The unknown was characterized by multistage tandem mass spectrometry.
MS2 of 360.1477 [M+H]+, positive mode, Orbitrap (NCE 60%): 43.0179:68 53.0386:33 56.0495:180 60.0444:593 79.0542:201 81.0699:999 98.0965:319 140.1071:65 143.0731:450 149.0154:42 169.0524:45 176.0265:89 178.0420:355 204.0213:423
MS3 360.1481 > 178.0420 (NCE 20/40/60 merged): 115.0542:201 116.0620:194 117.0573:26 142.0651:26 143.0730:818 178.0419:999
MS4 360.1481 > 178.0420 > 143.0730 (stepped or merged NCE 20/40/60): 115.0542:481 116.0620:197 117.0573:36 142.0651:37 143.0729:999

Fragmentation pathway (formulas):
C19H23ClN3O2+ -(C9H14N2O2)-> C10H9ClN+ -(Cl)-> C10H9N+
Molecular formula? C19H22ClN3O2
Annotated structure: CC(=O)NC1CCC(NC(=O)c2cc(-c3ccc(Cl)cc3)c[nH]2)CC1
